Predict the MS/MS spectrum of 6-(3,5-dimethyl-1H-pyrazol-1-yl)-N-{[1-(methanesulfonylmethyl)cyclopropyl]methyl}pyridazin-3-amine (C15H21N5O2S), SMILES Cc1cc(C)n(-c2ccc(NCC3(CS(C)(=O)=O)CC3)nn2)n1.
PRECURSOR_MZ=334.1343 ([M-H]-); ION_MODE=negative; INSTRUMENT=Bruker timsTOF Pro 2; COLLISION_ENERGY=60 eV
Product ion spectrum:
**30-100%** 63.963	78.987
**5-30%** 95.062	242.106
**0-5%** 188.094
